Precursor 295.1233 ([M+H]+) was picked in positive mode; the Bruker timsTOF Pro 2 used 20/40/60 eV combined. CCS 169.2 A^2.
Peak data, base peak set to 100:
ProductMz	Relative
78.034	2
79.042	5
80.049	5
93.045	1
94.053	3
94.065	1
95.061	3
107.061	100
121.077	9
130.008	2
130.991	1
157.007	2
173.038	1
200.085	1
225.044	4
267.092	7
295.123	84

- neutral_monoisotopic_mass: 294.1150
- Precursor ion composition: C13H19N4O2S+
- Which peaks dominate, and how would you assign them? 267.092 C11H15N4O2S+; 225.044 C8H9N4O2S+; 121.077 C7H9N2+; 107.061 C6H7N2+; 95.061 C5H7N2+; 80.049 C5H6N+; 79.042 C5H5N+
- Formula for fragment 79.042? C5H5N+
- Neutral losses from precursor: C2H4 (ethylene) to 267.092
- What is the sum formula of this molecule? C13H18N4O2S
- How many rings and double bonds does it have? 7
- What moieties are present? aniline nitrogen; sulfonamide; pyridine; imidazole
- Record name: N-ethyl-1-(propan-2-yl)-N-(pyridin-4-yl)-1H-imidazole-4-sulfonamide
- Top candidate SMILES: CCN(c1ccncc1)S(=O)(=O)c1cn(C(C)C)cn1
